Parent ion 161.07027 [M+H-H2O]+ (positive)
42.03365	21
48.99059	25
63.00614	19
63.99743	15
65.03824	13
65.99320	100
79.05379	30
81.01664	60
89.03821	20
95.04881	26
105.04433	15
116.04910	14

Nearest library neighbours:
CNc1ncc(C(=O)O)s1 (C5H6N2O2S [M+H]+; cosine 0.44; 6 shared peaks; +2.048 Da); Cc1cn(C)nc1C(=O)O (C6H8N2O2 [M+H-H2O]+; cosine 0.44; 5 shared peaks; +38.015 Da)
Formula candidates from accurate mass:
C4H11ClN6 (+1.0 ppm), C9H10N2O2 (-3.8 ppm)
Empirical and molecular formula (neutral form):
C9H10N2O2
What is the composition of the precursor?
C9H9N2O+
What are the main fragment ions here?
116.04910 C8H6N+, 105.04433 C6H5N2+
SMILES:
Nc1ncc2c(c1C(=O)O)CCC2
Which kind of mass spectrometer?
Orbitrap ID-X
Energy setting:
NCE 60
